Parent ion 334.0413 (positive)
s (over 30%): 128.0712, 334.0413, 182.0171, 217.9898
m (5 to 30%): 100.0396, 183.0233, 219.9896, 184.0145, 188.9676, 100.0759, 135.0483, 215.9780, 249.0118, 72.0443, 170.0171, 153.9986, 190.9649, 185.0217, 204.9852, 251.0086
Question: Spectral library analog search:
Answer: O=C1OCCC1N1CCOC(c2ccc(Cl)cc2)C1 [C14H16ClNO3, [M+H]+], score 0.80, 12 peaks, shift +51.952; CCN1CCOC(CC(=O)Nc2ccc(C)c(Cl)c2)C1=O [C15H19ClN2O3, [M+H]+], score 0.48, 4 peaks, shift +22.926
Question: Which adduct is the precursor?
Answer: [M+H]+
Question: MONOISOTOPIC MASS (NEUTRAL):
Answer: 333.0335
Question: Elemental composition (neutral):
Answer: C14H14Cl2FNO3
Question: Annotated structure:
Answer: O1CCC(N2CCOC(c3cc(F)c(Cl)cc3Cl)C2)C1=O
Question: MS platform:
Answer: Bruker timsTOF Pro 2
Question: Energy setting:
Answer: stepped 20/40/60 eV
Question: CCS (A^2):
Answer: 173.6
